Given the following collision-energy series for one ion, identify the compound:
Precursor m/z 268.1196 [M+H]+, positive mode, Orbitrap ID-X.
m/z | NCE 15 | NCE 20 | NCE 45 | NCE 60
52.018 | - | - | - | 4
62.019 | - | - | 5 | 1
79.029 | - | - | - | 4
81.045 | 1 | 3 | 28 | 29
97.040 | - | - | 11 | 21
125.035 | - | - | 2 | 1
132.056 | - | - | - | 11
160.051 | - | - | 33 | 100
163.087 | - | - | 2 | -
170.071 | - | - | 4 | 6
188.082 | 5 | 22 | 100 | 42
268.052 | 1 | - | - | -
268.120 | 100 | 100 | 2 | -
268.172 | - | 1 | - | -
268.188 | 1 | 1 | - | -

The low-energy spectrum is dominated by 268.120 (C14H14N5O+), the high-energy spectrum by 160.051 (C8H6N3O+).
1. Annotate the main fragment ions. 188.082 C10H10N3O+; 160.051 C8H6N3O+; 132.056 C7H6N3+; 81.045 C4H5N2+
2. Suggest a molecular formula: C14H13N5O
3. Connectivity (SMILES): c1(C(=O)Nc2nc3ccccc3n2CC)cnccn1
